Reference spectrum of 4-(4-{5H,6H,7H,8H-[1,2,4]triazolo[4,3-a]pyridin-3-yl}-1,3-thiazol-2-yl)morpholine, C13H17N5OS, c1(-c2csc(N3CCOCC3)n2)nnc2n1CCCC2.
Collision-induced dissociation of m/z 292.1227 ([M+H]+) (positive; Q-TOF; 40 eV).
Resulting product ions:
big peaks, > 30 %	292.1236 [C13H18N5OS+]
mid-size peaks, 5–30 %	180.0597; 196.0545; 222.0703; 248.0964 [C11H14N5S+]; 251.0843 [C10H13N5OS+]
small peaks, ≤ 5 %	130.0326; 138.0126; 152.0286; 178.0441; 195.0677; 207.0610; 221.0803
CCS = 167.2
